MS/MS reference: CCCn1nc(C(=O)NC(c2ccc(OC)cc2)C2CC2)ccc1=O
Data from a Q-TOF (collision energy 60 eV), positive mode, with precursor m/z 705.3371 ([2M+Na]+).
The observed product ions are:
Ion m/z	Int.	Ion
91.053	0.08	C7H7+
129.072	0.07	C10H9+
131.086	0.06	C10H11+
140.068	0.10
161.095	1.00	C11H13O+
162.103	0.18	C9H12N3+
